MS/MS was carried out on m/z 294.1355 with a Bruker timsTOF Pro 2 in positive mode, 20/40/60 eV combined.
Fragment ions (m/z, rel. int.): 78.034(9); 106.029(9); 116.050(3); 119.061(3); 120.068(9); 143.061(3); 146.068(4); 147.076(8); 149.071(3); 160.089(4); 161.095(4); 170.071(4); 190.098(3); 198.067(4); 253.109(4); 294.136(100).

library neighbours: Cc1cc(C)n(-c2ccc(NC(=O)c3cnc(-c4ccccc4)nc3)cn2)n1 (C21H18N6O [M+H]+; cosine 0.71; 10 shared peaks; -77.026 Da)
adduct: [M+H]+
formula: C16H15N5O
fragments: 198.067 C11H8N3O+, 170.071 C10H8N3+, 160.089 C9H10N3+, 143.061 C9H7N2+, 106.029 C6H4NO+, 78.034 C5H4N+
smiles: Cc1cc(C)n(-c2ccc(NC(=O)c3cccnc3)cn2)n1
